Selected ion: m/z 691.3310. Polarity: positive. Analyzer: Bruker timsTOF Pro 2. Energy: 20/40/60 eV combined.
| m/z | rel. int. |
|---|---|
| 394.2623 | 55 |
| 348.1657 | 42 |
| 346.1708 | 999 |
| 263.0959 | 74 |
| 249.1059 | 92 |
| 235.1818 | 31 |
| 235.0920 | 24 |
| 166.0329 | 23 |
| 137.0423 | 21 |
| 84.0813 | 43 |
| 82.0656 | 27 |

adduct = [2M+H]+
formula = C17H23N5OS
fragments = 346.1708 C17H24N5OS+, 263.0959 C12H15N4OS+, 84.0813 C5H10N+
rdbe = 9
name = 4-{5-methyl-4-[2-(thiophen-3-yl)pyrrolidine-1-carbonyl]-1H-1,2,3-triazol-1-yl}piperidine
smiles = Cc1c(C(=O)N2CCCC2c2ccsc2)nnn1C1CCNCC1
